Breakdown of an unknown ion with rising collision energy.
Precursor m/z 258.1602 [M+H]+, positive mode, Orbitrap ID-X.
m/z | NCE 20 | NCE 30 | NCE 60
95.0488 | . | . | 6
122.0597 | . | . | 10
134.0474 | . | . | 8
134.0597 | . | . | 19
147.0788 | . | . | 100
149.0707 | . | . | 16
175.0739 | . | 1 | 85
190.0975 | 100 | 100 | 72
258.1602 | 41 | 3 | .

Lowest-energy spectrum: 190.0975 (C10H12N3O+) on top. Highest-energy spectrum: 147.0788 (C8H9N3+) on top.
Question: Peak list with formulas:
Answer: 190.0975 C10H12N3O+, 175.0739 C9H9N3O+, 147.0788 C8H9N3+
Question: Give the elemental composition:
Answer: C15H19N3O
Question: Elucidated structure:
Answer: COc1ccc(-c2nc(C)nn2C2CCCC2)cc1
